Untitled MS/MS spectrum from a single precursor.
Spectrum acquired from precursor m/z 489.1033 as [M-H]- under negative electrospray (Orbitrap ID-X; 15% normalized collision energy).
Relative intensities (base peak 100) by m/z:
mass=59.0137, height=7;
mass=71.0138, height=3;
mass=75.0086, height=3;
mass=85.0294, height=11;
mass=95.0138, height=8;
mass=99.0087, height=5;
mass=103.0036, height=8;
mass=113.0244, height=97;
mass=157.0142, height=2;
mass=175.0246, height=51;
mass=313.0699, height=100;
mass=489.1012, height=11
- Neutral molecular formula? C23H22O12
- Can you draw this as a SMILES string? COc1ccc(-c2cc(=O)c3c(O)c(OC)c(OC4OC(C(=O)O)C(O)C(O)C4O)cc3o2)cc1
- Chemical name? Comanthoside B
- List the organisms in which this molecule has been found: Comanthosphace japonica
